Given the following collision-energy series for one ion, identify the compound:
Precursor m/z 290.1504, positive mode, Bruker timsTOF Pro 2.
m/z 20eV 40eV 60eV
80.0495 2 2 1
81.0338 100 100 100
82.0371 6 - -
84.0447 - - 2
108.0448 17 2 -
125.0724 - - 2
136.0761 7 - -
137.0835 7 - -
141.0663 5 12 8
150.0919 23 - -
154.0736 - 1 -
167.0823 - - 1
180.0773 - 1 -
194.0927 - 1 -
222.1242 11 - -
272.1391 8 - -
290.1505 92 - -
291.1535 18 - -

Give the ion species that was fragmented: [M+H]+
Formula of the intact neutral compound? C15H19N3O3
SMILES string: Cn1c(CN(Cc2ccco2)C2CC2)cc(=O)n(C)c1=O
